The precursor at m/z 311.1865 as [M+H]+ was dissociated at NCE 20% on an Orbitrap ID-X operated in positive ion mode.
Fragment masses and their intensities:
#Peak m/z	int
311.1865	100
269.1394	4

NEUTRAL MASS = 310.1794
FORMULA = C18H22N4O
PRECURSOR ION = C18H23N4O+
RDBE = 10
SMILES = COc1ccccc1-c1c(C)nn2c(NC(C)C)cc(C)nc12
